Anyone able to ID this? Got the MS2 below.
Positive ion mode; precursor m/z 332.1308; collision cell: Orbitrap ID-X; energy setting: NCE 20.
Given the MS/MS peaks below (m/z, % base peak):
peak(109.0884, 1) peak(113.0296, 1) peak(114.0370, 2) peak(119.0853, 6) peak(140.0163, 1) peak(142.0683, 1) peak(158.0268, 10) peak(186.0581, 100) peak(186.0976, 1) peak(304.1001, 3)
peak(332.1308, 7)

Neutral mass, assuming [M+H]+: 332.1308 - 1.0073 = 331.1235 Da.
At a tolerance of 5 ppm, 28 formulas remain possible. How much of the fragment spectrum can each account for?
C8H19F2N7O3S -0.9 ppm, 99%
C12H22N5O2PS +1.0 ppm, 97%
C18H21NO3S -2.1 ppm, 99%
C11H18FN7O2S +2.6 ppm, 97%
C16H15F2N5O -2.8 ppm, 96%
Candidate C18H21NO3S preferred (-2.1 ppm, RDBE 9); candidates such as C8H19F2N7O3S achieve the same coverage only with more heteroatom kinds.
Fragment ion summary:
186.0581 C8H12NO2S+, loss of C10H10O
158.0268 C6H8NO2S+, loss of C12H14O
119.0853 C9H11+, loss of C9H11NO3S
Substructure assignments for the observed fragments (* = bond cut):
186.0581 *Nc1cc(C)c(C(=O)OCC)s1
158.0268 *Nc1cc(C)c(C(=O)O*)s1
119.0853 *Cc1ccc(C)c(C)c1
Pretty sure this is CCOC(=O)c1sc(NC(=O)Cc2ccc(C)c(C)c2)cc1C - formula checks out as C18H21NO3S.
